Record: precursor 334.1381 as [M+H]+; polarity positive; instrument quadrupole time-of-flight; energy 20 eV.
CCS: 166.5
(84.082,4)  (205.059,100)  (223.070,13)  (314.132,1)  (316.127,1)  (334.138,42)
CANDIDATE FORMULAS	C14H18F3N3O3 (+2.4 ppm), C12H15N9O3 (+3.1 ppm), C12H15F4N7 (-5.1 ppm), C12H17F6N3O (+9.7 ppm); 54 CHNOPSFCl formulas within 10 ppm
FORMULA	C14H18F3N3O3
PRECURSOR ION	C14H19F3N3O3+
FRAGMENTS	205.059 C8H8F3N2O+, 84.082 C5H10N+
SMILES	Cn1ccnc1C(CC(=O)N1CCCCC1C(=O)O)C(F)(F)F
